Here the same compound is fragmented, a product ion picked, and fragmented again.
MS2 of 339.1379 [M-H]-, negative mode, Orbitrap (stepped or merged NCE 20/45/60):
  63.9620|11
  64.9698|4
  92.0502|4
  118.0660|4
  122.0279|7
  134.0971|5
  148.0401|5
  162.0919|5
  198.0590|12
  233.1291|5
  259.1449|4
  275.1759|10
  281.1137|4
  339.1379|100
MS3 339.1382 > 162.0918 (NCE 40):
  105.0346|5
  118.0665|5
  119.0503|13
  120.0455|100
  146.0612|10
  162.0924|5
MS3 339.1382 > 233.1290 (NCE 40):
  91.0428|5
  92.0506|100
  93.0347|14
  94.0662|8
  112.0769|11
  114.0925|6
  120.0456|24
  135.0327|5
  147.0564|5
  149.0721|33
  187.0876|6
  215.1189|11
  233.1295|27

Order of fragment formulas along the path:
C16H23N2O4S- -(C6H11NO3S)-> C10H12NO-
Q: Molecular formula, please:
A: C16H24N2O4S
Q: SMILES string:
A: C1(C)CCN(C(=O)c2ccc(S(=O)(=O)NC(C)C)cc2)CC1O
